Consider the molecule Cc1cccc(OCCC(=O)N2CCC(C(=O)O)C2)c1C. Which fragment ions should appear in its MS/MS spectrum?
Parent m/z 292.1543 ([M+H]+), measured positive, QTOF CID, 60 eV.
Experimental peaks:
68.050 25
69.034 25
70.065 85
77.039 41
79.054 39
96.044 25
98.060 42
105.070 100
